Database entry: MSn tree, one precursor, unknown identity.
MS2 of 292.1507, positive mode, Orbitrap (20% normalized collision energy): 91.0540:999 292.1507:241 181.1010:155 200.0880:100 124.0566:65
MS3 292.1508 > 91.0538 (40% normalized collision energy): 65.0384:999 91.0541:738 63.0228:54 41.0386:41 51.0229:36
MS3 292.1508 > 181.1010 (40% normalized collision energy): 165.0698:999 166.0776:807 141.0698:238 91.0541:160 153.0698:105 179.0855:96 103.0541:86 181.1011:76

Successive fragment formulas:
C17H20F2NO+ -(C10H13F2NO)-> C7H7+
C17H20F2NO+ -(C3H7F2NO)-> C14H13+
1. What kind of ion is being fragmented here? [M+H]+
2. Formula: C17H19F2NO
3. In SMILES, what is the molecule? OCC(F)(F)CN(Cc1ccccc1)Cc1ccccc1
4. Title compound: 3-(dibenzylamino)-2,2-difluoropropan-1-ol
